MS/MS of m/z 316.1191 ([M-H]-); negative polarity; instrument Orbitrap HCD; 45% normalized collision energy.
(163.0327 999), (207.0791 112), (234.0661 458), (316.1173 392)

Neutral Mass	317.1277
Formula	C18H15N5O
Groups	amide; benzene ring; imidazole; pyrazole
Smiles	Cn1ccc(C(=O)Nc2ccc(-c3nc4ccccc4[nH]3)cc2)n1
